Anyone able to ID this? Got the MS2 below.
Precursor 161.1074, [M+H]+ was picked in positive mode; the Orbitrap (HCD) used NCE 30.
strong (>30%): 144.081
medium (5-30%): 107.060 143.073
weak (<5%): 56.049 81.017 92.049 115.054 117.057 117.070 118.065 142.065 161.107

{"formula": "C10H12N2", "rdbe": "6", "np_class": "Alkaloids / Nicotinic acid alkaloids", "groups": "secondary amine, pyridine", "smiles": "C1=CCC(c2cccnc2)NC1", "name": "Anatabine"}
